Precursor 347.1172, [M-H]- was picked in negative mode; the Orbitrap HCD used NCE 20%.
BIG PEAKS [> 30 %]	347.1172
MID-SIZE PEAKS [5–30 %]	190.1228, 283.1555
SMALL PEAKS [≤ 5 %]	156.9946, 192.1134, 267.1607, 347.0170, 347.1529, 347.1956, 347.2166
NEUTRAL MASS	348.1256
PRECURSOR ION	C16H19N4O3S-
FORMULA	C16H20N4O3S
RDBE	9
SMILES	CCC(C)(C)C(=O)Nc1ccc(S(=O)(=O)Nc2ncccn2)cc1
